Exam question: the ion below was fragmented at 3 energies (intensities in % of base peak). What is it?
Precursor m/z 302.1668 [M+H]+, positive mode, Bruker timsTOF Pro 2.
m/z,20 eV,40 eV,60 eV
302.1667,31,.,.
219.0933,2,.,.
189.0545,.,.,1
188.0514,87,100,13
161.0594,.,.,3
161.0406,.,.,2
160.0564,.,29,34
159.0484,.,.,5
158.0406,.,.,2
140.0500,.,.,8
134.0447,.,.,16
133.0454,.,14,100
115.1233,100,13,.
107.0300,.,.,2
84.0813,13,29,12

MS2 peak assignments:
188.0514 C11H7FNO+, 160.0564 C10H7FN+, 115.1233 C6H15N2+, 84.0813 C5H10N+
Determine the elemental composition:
C17H20FN3O
Give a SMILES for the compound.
CNC1CCN(C(=O)c2c[nH]cc2-c2ccc(F)cc2)CC1
